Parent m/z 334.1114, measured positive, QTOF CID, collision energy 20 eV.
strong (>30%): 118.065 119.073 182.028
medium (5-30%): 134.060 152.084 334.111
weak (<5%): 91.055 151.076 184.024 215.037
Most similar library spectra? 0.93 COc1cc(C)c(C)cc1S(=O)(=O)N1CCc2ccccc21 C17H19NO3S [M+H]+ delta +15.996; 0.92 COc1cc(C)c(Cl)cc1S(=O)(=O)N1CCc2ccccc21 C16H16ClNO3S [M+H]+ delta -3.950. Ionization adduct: [M+H]+. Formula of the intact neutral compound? C17H19NO4S. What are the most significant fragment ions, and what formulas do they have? 182.028 C8H8NO2S+, 152.084 C9H12O2+, 119.073 C8H9N+, 118.065 C8H8N+. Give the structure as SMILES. COc1cc(S(=O)(=O)N2CCc3ccccc32)c(OC)cc1C. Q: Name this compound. 1-(2,5-dimethoxy-4-methylbenzenesulfonyl)-2,3-dihydro-1H-indole.
